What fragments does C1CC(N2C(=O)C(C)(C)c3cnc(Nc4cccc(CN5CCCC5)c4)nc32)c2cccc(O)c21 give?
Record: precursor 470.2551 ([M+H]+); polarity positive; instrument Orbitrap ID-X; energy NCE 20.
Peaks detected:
133.064 (3, C9H9O+), 267.124 (18, C15H15N4O+), 269.139 (4, C15H17N4O+), 338.197 (100, C19H24N5O+), 399.182 (6, C24H23N4O2+), 470.254 (77, C28H32N5O2+)
